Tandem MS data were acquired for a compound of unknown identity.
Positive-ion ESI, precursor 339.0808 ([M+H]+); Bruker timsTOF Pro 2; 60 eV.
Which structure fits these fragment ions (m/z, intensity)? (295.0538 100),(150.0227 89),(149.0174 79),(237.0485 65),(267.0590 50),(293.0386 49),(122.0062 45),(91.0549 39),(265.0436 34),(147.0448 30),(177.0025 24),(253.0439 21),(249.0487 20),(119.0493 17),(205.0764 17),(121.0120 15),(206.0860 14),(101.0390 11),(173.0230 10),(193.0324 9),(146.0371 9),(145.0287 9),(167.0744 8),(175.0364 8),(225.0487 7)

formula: C18H14N2O3S
smiles: COc1ccc(C=c2sc3nc4ccccc4n3c2=O)cc1OC
